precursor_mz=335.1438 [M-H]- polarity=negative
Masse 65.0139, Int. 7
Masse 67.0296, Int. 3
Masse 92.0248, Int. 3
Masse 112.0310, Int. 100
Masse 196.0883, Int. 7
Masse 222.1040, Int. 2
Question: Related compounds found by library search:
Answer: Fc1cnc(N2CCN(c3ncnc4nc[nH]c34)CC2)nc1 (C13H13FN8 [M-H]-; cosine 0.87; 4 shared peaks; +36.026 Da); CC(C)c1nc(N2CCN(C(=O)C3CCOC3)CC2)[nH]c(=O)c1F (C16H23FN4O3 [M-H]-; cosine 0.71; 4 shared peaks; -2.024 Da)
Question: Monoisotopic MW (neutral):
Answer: 336.1510
Question: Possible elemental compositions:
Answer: C15H18F2N6O (+0.2 ppm), C16H26ClFO4 (+2.1 ppm), C15H29O4PS (-4.0 ppm); 25 CHNOPSFCl formulas within 5 ppm
Question: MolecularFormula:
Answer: C15H18F2N6O
Question: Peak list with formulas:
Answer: 112.0310 C4H3FN3-
Question: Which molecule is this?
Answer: 5-fluoro-2-[4-(5-fluoropyrimidin-4-yl)piperazin-1-yl]-6-(propan-2-yl)-3,4-dihydropyrimidin-4-one
Question: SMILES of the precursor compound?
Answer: CC(C)c1nc(N2CCN(c3ncncc3F)CC2)[nH]c(=O)c1F
Question: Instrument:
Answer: Orbitrap ID-X
Question: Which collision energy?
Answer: NCE 60
